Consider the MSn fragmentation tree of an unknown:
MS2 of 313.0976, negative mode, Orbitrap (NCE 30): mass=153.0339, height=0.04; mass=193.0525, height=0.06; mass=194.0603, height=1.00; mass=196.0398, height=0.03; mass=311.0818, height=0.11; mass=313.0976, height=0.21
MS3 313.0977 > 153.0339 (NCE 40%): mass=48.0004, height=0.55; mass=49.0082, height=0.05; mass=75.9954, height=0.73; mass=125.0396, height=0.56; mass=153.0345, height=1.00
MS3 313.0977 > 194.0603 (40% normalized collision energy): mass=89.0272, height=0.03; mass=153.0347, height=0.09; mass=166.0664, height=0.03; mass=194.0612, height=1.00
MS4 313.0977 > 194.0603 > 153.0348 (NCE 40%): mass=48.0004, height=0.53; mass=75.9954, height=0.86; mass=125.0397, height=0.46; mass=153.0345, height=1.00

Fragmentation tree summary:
C20H13N2O2- -(C7H5NO)-> C13H8NO- -(C2H3N)-> C11H5O-
1. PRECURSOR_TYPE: [M-H]-
2. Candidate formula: C20H14N2O2
3. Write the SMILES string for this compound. O=C(Nc1ccccc1)c1ccc2noc(-c3ccccc3)c2c1
